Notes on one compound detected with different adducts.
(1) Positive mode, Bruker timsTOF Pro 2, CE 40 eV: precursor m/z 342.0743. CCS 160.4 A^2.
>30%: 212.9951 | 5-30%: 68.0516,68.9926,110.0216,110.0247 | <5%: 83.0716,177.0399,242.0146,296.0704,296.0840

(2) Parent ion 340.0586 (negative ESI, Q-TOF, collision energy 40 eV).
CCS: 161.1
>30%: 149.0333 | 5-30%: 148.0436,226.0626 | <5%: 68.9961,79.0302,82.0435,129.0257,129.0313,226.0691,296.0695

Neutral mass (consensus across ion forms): 341.0670 from 342.0743 as [M+H]+; 341.0659 from 340.0586 as [M-H]-
formula	C11H14F3N3O4S
fragments	from the [M+H]+ precursor, 296.0704 C10H13F3N3O2S+; 212.9951 C5H4F3N2O2S+; 83.0716 C5H9N+
smiles	Cn1ncc(S(=O)(=O)N2CCCC(C(=O)O)C2)c1C(F)(F)F
